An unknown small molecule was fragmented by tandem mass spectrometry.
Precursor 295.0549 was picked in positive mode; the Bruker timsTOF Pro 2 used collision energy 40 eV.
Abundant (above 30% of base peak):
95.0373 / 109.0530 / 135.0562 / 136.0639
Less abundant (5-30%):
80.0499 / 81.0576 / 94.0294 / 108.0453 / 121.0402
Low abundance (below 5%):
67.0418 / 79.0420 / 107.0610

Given [M+H]+, one obtains M = 295.0549 - 1.0073 = 294.0476 Da.
67 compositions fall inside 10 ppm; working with C13H11FN2O3S (+0.6 ppm; RDBE 9).
The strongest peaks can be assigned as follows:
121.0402 C6H5N2O+, loss of C7H7FO2S
81.0576 C5H7N+, loss of C8H5FNO3S
80.0499 C5H6N+, loss of C8H6FNO3S
67.0418 C4H5N+, loss of C9H7FNO3S
The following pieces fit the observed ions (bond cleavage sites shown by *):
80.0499 *c1cccnc1*
The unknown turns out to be 1-(2-fluorobenzenesulfonyl)-1H,2H,3H-pyrido[2,3-b][1,4]oxazine; its formula is C13H11FN2O3S and its SMILES is O=S(=O)(c1ccccc1F)N1CCOc2ncccc21.
